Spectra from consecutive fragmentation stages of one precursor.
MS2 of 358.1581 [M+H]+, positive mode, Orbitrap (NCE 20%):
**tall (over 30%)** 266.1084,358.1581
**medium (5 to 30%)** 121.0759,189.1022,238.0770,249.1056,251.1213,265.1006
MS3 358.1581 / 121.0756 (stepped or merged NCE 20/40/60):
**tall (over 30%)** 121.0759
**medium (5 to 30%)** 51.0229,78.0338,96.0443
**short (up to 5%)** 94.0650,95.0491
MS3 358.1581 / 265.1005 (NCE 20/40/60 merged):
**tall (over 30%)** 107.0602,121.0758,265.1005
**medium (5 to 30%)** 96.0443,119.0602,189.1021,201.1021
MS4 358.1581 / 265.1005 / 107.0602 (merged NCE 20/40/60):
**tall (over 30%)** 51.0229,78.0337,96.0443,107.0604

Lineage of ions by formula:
C19H24N3O2S+, minus C12H15NO2S gives C7H9N2+
C19H24N3O2S+, minus C6H7N gives C13H17N2O2S+, minus C7H10O2S gives C6H7N2+
Formula	C19H23N3O2S
Smiles	c1ccccc1N=S1(=O)CCC2(CC1)CN(c1ccccn1)CCO2
